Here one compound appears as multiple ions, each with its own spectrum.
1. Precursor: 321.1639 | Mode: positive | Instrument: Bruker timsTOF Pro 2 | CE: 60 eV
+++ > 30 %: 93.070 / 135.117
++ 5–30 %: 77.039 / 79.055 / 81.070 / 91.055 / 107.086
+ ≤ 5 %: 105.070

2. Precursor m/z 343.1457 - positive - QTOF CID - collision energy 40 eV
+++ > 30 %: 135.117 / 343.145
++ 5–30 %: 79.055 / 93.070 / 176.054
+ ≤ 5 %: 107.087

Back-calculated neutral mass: 320.1566 from 321.1639 as [M+H]+, 320.1565 from 343.1457 as [M+Na]+.
Molecular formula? C17H24N2O2S. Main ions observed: from the [M+H]+ precursor, 135.117 C10H15+, 107.086 C8H11+, 93.070 C7H9+, 81.070 C6H9+, 79.055 C6H7+. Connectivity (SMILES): Cc1cc(NC(=O)C(C)SC23CC4CC(CC(C4)C2)C3)no1.
